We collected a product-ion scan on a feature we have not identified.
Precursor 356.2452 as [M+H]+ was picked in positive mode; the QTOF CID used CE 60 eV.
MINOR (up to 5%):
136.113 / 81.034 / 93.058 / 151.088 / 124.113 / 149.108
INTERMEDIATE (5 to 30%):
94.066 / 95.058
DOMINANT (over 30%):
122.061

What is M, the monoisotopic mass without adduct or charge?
355.2372
Fragment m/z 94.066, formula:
C6H8N+
Fragment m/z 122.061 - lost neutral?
C13H22N4
What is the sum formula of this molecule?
C20H29N5O
Predicted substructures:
phenol; secondary amine; tertiary amine; pyridine; piperidine; pyrazole
Give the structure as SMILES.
Cc1ccc(O)c(CNCC2CCCN(C3CC3)C2c2ccnn2C)n1
